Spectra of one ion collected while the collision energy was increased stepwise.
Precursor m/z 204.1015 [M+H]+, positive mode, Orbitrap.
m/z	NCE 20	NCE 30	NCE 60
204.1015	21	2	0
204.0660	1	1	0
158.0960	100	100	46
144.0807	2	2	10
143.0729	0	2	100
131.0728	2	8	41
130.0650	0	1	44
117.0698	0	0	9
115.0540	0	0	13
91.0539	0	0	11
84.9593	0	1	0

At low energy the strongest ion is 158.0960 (C11H12N+), but at high energy 143.0729 (C10H9N+) outgrows it.
Can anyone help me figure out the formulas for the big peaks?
158.0960 C11H12N+; 143.0729 C10H9N+; 131.0728 C9H9N+; 130.0650 C9H8N+; 115.0540 C9H7+
What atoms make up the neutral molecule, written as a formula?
C12H13NO2
Which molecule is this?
2-(1-methyl-1H-indol-3-yl)propanoic acid
Assigned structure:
CC(C(=O)O)c1cn(C)c2ccccc12
